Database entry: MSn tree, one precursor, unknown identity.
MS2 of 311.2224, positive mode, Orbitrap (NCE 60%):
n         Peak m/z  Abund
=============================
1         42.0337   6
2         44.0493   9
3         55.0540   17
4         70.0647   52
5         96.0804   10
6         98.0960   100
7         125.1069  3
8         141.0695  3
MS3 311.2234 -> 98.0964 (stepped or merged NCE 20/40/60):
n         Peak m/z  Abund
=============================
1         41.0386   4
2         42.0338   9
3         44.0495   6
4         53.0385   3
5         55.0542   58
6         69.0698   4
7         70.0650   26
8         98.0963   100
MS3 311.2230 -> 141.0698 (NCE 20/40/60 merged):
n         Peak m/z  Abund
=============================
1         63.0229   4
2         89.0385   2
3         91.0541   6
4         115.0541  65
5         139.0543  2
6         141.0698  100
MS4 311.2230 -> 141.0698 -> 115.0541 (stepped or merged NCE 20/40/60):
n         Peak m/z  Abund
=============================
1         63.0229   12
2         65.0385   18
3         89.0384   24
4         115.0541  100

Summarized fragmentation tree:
C19H27N4+ -(C13H15N3)-> C6H12N+
{"adduct": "[M+H]+", "formula": "C19H26N4", "smiles": "CN1CCC(N2CC(n3c(C4CC4)nc4ccccc43)C2)CC1"}
